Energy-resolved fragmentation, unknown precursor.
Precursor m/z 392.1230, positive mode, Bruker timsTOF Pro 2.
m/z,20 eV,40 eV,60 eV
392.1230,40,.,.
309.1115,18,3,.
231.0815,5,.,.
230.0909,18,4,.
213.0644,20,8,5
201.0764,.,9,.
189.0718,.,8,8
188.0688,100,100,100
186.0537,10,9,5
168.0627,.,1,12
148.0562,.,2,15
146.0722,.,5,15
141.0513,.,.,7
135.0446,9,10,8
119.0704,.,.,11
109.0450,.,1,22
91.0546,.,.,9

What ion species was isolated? [M+H]+. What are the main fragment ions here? 230.0909 C10H11F3N3+, 188.0688 C9H9F3N+, 148.0562 C9H7FN+. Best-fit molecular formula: C19H16F3N3O3. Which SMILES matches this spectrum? o1nc(CNc2cccc(CC(F)(F)F)c2)nc1C1COc2ccccc2O1.
